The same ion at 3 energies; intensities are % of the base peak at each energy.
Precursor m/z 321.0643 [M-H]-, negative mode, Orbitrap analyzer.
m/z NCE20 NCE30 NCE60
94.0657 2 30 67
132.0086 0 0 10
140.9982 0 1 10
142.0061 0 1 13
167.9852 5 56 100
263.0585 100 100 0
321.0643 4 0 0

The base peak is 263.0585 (C13H12ClN2O2-) when the collision energy is low and 167.9852 (C7H3ClNO2-) when it is high.
FRAGMENTS	263.0585 C13H12ClN2O2-; 167.9852 C7H3ClNO2-; 142.0061 C6H5ClNO-; 94.0657 C6H8N-
FORMULA	C15H15ClN2O4
SMILES	Cc1cc(C(=O)Nc2ccc(OCC(=O)O)c(Cl)c2)c(C)[nH]1
